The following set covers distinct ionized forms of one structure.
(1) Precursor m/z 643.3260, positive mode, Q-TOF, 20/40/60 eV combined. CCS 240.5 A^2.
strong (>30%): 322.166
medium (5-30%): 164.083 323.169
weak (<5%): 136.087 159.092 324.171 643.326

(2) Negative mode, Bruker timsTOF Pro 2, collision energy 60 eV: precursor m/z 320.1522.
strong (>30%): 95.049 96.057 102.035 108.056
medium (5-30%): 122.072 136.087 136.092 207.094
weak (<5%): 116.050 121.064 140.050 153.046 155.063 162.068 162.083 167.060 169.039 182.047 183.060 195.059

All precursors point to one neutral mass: 321.1594 from 643.3260 as [2M+H]+, 321.1595 from 320.1522 as [M-H]-.
1. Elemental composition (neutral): C18H19N5O
2. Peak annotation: from the [M-H]- precursor, 136.087 C7H10N3-; 108.056 C5H6N3-; 102.035 C7H4N-; 96.057 C4H6N3-; 95.049 C6H7O-
3. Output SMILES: Cc1nnc2n1CC(C(=O)NC1(c3ccc(C#N)cc3)CC1)CC2
